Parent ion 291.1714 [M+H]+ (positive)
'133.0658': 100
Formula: C16H22N2O3
Fragments: 133.0658 C9H9O+
Rdbe: 7
Smiles: COCC1(C(N)=O)CCCN1Cc1ccc2c(c1)CCO2
Instrument: Bruker timsTOF Pro 2
Collision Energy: 20 eV
Ccs: 169.2
